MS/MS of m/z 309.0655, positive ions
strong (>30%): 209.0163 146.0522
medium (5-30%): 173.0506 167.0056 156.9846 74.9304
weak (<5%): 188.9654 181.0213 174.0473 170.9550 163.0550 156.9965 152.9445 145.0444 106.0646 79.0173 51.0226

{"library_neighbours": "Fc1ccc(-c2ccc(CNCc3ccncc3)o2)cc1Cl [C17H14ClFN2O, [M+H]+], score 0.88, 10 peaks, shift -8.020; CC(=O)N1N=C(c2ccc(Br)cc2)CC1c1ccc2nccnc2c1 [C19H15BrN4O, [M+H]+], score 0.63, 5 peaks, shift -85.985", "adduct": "[M+H]+", "neutral_mass": "308.0589", "formula": "C12H10ClFN6O", "fragments": "209.0163 C11H7ClFO+, 181.0213 C10H7ClF+, 167.0056 C9H5ClF+, 146.0522 C10H7F+", "smiles": "Nc1nnnn1NCc1ccc(-c2ccc(F)c(Cl)c2)o1", "instrument": "Orbitrap ID-X", "collision_energy": "NCE 60"}
